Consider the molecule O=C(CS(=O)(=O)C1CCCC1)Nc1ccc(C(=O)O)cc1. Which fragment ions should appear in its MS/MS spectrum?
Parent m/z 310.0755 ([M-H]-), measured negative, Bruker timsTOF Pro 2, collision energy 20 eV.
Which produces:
s (above 30% of base peak):
162.020 [C8H4NO3-]
m (5-30%):
78.985 [CH3O2S-],118.029 [C7H4NO-],147.048 [C6H11O2S-],173.028 [C7H9O3S-],310.076 [C14H16NO5S-]
CCS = 172.0
